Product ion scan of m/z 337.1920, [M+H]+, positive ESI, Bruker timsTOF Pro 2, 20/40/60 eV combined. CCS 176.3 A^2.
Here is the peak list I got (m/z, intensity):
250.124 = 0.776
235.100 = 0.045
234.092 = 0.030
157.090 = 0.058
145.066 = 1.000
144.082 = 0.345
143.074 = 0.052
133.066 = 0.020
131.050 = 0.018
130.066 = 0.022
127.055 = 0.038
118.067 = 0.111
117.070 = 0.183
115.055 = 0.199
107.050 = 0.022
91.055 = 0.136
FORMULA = C21H24N2O2
SMILES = C1=C(CNc2ccccc2CN2CCOCC2)COc2ccccc21
